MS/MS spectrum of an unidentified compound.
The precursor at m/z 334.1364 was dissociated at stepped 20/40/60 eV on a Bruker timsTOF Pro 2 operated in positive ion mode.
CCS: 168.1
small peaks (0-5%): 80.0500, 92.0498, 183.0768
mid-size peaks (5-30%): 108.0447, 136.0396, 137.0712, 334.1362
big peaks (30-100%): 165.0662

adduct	[M+H]+
fragments	165.0662 C8H9N2O2+, 137.0712 C7H9N2O+, 136.0396 C7H6NO2+, 108.0447 C6H6NO+
formula	C17H17F2N3O2
name	4-(6,7-difluoro-1,2,3,4-tetrahydroquinoline-1-carbonyl)-2,5,6-trimethyl-2,3-dihydropyridazin-3-one
smiles	Cc1nn(C)c(=O)c(C(=O)N2CCCc3cc(F)c(F)cc32)c1C
